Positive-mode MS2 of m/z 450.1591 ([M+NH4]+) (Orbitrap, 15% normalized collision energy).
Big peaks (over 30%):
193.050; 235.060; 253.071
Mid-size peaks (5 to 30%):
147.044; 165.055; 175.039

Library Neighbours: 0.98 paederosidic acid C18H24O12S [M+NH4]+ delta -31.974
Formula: C18H24O12
Fragments: 253.071 C12H13O6+; 235.060 C12H11O5+; 193.050 C10H9O4+
Rdbe: 7
Np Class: Terpenoids > Monoterpenoids
Name: Asperulosidic acid
Smiles: CC(=O)OCC1=CC(O)C2C(C(=O)O)=COC(OC3OC(CO)C(O)C(O)C3O)C12
Reported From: Morinda citrifolia, Morinda elliptica, among others
